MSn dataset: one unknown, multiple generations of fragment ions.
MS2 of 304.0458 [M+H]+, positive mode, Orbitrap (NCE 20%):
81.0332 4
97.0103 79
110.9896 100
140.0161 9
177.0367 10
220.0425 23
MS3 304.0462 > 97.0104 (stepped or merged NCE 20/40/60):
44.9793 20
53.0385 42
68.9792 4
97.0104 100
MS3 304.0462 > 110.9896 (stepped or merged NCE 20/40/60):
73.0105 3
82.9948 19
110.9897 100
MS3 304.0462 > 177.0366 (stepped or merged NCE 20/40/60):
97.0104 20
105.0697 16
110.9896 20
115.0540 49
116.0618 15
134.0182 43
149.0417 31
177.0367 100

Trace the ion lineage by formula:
C15H14NO2S2+ -(C10H9NO2S)-> C5H5S+
C15H14NO2S2+ -(C10H11NOS)-> C5H3OS+
C15H14NO2S2+ -(C5H5NOS)-> C10H9OS+
Formula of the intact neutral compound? C15H13NO2S2
Structure, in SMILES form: O=C(c1ccsc1)N(Cc1ccoc1)Cc1cccs1
